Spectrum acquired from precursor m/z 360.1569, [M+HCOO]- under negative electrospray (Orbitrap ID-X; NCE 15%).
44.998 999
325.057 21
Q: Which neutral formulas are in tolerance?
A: C10H21N9OS (-0.9 ppm), C17H21N3O3 (+1.3 ppm), C15H26NO4P (-4.0 ppm); 17 CHNOPSFCl formulas within 5 ppm
Q: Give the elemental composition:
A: C17H21N3O3
Q: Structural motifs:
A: methoxy, urea, benzene ring, pyridine
Q: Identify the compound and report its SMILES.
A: CCOc1ncccc1CNC(=O)NCc1cccc(OC)c1
Q: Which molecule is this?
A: 3-[(2-ETHOXYPYRIDIN-3-YL)METHYL]-1-[(3-METHOXYPHENYL)METHYL]UREA
